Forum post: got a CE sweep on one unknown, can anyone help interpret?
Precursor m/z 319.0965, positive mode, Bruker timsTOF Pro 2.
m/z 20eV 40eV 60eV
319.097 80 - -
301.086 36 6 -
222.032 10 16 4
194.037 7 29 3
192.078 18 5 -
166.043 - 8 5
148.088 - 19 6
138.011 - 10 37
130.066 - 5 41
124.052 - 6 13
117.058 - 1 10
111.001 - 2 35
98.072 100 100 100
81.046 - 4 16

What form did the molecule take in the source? [M+H]+. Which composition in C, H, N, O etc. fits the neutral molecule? C15H15ClN4O2. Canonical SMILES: Cc1cc(NC(=O)C2CCN(c3ccc(Cl)cc3)C2=O)[nH]n1.
